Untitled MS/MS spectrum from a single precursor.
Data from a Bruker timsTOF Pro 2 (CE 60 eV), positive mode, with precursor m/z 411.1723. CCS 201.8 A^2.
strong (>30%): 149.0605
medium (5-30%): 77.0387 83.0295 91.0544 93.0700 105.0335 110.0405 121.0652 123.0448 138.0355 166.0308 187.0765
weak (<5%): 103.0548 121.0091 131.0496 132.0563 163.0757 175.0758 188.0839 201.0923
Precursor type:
[M+H]+
Elemental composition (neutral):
C23H23FN2O4
Compound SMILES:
NC(=O)c1cc(F)cc(C(=O)N2Cc3cc4c(cc3C3(CCCC3)C2)OCCO4)c1
